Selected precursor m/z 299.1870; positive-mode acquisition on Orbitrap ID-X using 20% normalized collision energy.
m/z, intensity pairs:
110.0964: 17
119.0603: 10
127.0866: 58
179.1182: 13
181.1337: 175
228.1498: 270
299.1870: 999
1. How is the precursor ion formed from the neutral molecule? [M+H]+
2. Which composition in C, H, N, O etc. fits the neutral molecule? C17H22N4O
3. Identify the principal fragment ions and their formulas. 228.1498 C14H18N3+, 181.1337 C10H17N2O+, 127.0866 C6H11N2O+
4. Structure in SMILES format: c1[nH]c2ncccc2c1C1CCN(C2CCN(C)C2=O)CC1
